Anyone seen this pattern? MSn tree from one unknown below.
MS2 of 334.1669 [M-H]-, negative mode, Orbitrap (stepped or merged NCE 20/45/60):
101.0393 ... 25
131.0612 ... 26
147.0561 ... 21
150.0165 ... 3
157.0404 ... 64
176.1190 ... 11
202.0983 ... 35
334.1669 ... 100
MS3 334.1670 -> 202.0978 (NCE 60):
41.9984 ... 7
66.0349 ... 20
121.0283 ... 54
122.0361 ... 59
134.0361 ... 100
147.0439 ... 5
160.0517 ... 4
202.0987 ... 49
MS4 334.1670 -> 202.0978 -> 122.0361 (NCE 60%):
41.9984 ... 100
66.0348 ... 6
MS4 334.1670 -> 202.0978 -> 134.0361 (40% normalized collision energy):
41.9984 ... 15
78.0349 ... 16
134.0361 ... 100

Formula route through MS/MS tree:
C19H20N5O- -(C8H8N2)-> C11H12N3O- -(C6H8)-> C5H4N3O-
C19H20N5O- -(C8H8N2)-> C11H12N3O- -(C5H8)-> C6H4N3O-
Formula	C19H21N5O
Smiles	O=C(Cc1[nH]nc2ccccc12)Nc1cc(C2CC3CCC2C3)[nH]n1
